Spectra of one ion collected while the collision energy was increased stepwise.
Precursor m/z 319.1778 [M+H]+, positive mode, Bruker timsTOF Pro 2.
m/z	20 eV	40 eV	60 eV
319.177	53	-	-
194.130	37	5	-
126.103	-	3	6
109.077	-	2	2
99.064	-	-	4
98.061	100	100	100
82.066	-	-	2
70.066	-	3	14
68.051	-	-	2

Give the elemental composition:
C16H22N4O3
Output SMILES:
CN1C(=O)CCC1C(=O)N1CCC(c2noc(C3CC3)n2)CC1
State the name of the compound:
5-[4-(5-cyclopropyl-1,2,4-oxadiazol-3-yl)piperidine-1-carbonyl]-1-methylpyrrolidin-2-one
